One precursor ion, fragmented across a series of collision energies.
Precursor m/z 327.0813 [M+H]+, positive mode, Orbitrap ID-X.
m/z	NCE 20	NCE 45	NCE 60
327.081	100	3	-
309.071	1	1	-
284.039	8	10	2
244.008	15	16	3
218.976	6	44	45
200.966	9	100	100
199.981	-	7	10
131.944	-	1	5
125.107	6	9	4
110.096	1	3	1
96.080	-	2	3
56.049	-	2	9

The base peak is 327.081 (C13H20BrN4O+) when the collision energy is low and 200.966 (C6H6BrN2O+) when it is high.
Peak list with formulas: 244.008 C8H11BrN3O+; 200.966 C6H6BrN2O+
Which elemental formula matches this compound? C13H19BrN4O
Write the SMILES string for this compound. C1C2CCCN2CCN1C(=O)c1nn(C)c(C)c1Br
